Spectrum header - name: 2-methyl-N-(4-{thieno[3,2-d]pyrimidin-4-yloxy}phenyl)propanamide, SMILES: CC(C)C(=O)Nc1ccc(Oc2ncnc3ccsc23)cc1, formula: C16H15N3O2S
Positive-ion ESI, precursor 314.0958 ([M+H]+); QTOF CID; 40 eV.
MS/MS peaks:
98.0067  13
126.0014  100
153.0123  7 C6H5N2OS+
162.0923  6 C10H12NO+
189.1030  15
243.0470  5
244.0547  7 C12H10N3OS+
314.0972  22 C16H16N3O2S+
